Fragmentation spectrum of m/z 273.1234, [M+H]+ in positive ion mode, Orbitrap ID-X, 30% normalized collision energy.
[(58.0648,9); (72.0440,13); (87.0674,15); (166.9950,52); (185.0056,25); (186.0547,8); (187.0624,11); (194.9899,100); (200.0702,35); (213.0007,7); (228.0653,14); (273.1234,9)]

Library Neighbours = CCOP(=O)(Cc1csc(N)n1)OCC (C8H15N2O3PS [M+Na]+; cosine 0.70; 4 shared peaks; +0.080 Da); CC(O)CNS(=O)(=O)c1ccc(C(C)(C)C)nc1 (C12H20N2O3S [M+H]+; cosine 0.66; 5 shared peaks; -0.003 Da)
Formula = C15H16N2O3
Precursor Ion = C15H17N2O3+
